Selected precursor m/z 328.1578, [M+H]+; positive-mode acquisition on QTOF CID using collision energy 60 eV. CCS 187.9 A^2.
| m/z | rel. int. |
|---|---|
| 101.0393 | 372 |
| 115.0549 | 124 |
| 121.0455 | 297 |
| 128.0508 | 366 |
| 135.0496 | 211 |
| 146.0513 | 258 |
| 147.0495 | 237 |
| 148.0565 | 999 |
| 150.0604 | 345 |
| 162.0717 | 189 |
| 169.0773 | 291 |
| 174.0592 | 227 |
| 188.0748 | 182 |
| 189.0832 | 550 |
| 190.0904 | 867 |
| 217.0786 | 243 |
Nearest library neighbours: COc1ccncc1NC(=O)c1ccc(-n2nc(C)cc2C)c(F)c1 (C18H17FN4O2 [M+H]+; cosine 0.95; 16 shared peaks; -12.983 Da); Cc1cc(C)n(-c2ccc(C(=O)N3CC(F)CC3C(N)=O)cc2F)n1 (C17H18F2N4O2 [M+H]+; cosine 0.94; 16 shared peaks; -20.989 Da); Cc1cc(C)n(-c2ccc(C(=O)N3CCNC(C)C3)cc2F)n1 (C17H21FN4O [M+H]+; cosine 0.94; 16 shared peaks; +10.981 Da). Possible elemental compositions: C14H19F2N5O2 (-0.5 ppm), C14H27F2NOS2 (+0.9 ppm), C17H18FN5O (+3.0 ppm), C16H22FNO5 (+7.1 ppm); 34 CHNOPSFCl formulas within 10 ppm. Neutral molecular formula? C17H18FN5O. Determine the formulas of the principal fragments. 217.0786 C12H10FN2O+, 190.0904 C11H11FN2+, 189.0832 C11H10FN2+, 188.0748 C11H9FN2+, 174.0592 C10H7FN2+. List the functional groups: amide, benzene ring, pyrazole, aryl fluoride. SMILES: CCn1cc(NC(=O)c2ccc(-n3nc(C)cc3C)c(F)c2)cn1.
